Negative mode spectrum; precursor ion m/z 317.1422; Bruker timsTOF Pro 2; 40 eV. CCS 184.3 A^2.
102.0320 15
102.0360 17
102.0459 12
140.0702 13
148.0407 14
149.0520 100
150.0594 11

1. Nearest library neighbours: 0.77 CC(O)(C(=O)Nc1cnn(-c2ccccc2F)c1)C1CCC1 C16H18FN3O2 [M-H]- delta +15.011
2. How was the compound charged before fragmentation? [M-H]-
3. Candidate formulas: C16H19FN4O2 (+0.9 ppm), C9H19FN10S (-1.3 ppm), C11H22F4N4S (-2.1 ppm), C12H25ClF2N2O3 (-8.5 ppm); 39 CHNOPSFCl formulas within 10 ppm
4. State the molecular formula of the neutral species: C16H19FN4O2
5. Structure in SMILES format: C1CC(O)CCC1NC(=O)Nc1cnn(-c2ccccc2F)c1
